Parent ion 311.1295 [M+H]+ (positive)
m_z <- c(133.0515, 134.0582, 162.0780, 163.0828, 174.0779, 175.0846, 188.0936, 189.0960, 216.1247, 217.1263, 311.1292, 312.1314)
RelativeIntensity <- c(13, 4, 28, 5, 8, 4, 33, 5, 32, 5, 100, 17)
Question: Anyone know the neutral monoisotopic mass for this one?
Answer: 310.1212
Question: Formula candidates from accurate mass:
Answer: C12H18N6O2S (+3.3 ppm), C9H16F2N6O4 (+6.8 ppm), C7H18F4N6OS (+7.5 ppm); 42 CHNOPSFCl formulas within 10 ppm
Question: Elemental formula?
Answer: C12H18N6O2S
Question: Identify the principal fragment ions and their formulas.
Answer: 216.1247 C11H14N5+, 188.0936 C9H10N5+, 162.0780 C7H8N5+
Question: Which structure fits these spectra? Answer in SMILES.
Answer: Cn1ncc2c(N3CCCC(NS(C)(=O)=O)C3)ncnc21
Question: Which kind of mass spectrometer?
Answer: Bruker timsTOF Pro 2
Question: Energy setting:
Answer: 20/40/60 eV combined
Question: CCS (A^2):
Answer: 165.3
